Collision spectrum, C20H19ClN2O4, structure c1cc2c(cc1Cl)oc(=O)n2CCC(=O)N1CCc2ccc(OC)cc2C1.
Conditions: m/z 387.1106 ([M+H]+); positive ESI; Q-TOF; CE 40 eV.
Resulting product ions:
0-5%: m/z 170.002 [C7H5ClNO2+] 147.081 [C10H11O+] 111.001
5-30%: m/z 224.012 [C10H7ClNO3+] 218.119 [C13H16NO2+] 164.108 [C10H14NO+] 138.012 [C7H5ClN+] 135.081 [C9H11O+]
30-100%: m/z 182.001 [C8H5ClNO2+]
Collision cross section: 195.6
